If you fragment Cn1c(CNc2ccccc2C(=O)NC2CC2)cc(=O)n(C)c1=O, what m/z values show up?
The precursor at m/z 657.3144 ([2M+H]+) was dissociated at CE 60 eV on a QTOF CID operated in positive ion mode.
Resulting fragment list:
mass/charge;relative abundance %
82.0300;2.3
127.0504;2.9
130.0655;3.9
132.0450;7.1
141.0656;8.5
146.0236;3.8
153.0656;13.3
158.0555;3.1
158.0610;17.0
173.0714;4.4
174.0563;36.8
187.0868;17.0
197.0716;8.6
215.0816;44.6
230.0919;14.5
231.0760;3.6
244.1067;12.4
272.1033;100.0
Collision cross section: 240.2
